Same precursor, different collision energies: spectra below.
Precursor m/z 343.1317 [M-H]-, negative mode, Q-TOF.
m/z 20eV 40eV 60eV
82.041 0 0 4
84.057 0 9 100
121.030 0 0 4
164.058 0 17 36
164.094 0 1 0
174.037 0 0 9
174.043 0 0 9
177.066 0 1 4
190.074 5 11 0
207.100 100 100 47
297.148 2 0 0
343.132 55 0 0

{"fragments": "207.100 C8H11N6O-, 190.074 C8H8N5O-", "formula": "C16H17FN6O2", "smiles": "c1(=O)[nH]c(NCCNC(=O)Cc2ccc(F)cc2)nc2c1cnn2C"}
